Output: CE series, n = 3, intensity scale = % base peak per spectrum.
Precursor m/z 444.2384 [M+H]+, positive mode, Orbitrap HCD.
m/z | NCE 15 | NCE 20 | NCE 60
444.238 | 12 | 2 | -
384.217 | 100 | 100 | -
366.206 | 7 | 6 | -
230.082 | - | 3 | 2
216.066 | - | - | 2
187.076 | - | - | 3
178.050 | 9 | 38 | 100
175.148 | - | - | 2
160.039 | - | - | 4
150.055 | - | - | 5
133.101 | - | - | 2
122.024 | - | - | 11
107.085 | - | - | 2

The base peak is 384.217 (C23H30NO4+) when the collision energy is low and 178.050 (C9H8NO3+) when it is high.
Which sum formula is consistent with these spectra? C25H33NO6
Molecule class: Organoheterocyclic compounds > Isoindoles and derivatives > Isoindoles
Give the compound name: Stachyin A
Tentative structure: CC(=O)OC1CC2(C)C(CCC(C)C23Cc2c(O)cc4c(c2O3)CNC4=O)C(C)(C)C1O
